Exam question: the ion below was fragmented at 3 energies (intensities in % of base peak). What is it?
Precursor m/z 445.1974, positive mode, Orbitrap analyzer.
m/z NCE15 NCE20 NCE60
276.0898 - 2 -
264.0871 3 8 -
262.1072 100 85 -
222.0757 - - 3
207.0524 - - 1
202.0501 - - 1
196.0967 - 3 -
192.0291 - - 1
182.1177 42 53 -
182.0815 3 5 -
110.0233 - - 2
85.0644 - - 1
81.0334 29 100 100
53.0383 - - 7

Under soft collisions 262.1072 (C14H16NO4+) leads; under hard collisions 81.0334 (C5H5O+) leads.
adduct: [M+H]+
fragments: 262.1072 C14H16NO4+, 182.1177 C10H16NO2+, 81.0334 C5H5O+
formula: C23H28N2O7
smiles: COc1cc(NC(=O)C2C3C=CC4(CN(CC5CCCO5)C(=O)C24)O3)cc(OC)c1OC
